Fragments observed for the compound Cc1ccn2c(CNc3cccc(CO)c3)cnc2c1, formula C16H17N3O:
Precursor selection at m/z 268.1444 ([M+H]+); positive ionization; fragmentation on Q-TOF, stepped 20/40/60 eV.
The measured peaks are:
92.0507=0.11 "C6H6N+"
93.0581=0.09 "C6H7N+"
118.0662=0.11 "C8H8N+"
133.0770=0.33 "C8H9N2+"
145.0769=0.86 "C9H9N2+"
146.0845=0.64 "C9H10N2+"
250.1346=0.34 "C16H16N3+"
268.1451=1.00 "C16H18N3O+"
